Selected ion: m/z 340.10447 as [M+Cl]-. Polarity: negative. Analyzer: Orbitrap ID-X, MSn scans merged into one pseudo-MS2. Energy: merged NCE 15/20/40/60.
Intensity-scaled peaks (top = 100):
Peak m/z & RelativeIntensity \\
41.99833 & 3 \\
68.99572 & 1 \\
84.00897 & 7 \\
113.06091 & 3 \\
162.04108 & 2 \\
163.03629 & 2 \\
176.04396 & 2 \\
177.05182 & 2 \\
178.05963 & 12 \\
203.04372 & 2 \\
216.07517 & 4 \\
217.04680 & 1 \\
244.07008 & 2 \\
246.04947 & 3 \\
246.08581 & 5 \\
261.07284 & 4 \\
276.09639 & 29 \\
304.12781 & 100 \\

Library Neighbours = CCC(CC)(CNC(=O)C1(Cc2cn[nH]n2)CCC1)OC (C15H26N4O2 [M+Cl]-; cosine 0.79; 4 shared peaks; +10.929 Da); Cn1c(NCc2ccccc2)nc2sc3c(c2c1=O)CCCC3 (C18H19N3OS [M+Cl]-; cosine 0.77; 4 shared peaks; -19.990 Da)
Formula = C13H18F3N3O2
Diagnostic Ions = 41.99833 = cyanate
Smiles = COCC1(C(=O)Nc2c(C)c(C(F)(F)F)nn2C)CCC1
